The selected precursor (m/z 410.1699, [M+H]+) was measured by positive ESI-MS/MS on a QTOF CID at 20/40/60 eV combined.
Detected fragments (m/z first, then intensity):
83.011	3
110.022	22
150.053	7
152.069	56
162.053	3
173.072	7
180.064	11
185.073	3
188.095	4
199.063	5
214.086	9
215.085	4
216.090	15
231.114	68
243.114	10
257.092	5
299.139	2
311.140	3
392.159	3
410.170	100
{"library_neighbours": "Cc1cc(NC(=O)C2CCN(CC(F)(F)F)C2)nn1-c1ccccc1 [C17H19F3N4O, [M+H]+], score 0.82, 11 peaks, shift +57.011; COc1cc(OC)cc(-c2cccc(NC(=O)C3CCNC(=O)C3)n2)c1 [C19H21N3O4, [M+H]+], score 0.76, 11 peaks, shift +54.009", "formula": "C20H22F3N3O3", "smiles": "COc1cc(OC)cc(-c2cccc(NC(=O)C3CCN(CC(F)(F)F)C3)n2)c1", "name": "N-[6-(3,5-dimethoxyphenyl)pyridin-2-yl]-1-(2,2,2-trifluoroethyl)pyrrolidine-3-carboxamide"}
